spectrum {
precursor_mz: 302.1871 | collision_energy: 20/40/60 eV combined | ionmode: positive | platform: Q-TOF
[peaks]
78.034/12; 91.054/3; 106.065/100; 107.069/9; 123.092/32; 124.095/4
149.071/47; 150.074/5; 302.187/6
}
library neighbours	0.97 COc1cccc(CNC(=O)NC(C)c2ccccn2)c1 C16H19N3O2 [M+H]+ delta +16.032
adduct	[M+H]+
formula	C17H23N3O2
smiles	CC(NC(=O)NCC12CC1COC21CCC1)c1ccccn1
